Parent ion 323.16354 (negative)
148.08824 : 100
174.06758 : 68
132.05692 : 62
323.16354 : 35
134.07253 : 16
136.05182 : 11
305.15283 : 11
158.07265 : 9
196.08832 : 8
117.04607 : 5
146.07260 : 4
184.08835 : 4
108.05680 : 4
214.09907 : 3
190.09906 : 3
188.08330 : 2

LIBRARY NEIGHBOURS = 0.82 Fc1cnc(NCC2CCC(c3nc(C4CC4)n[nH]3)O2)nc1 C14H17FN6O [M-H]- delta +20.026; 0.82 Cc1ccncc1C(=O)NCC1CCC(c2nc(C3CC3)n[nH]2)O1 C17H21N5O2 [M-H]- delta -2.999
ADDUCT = [M-H]-
NEUTRAL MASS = 324.1699
FORMULA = C17H20N6O
GROUPS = nitrile, pyridine
SMILES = Cc1cc(NCC2CCC(c3nc(C4CC4)n[nH]3)O2)c(C#N)cn1
INSTRUMENT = Orbitrap ID-X
COLLISION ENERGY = NCE 30
